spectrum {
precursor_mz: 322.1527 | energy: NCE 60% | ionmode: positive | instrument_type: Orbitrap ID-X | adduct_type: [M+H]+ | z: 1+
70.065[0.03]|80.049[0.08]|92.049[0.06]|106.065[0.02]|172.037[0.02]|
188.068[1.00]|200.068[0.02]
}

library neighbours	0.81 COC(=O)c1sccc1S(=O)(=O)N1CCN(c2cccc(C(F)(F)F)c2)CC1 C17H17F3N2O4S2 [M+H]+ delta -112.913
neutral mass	321.1453
formula	C17H18F3N3
fragments	188.068 C9H9F3N+; 92.049 C6H6N+; 80.049 C5H6N+
smiles	FC(F)(F)c1cccc(N2CCN(Cc3ccncc3)CC2)c1
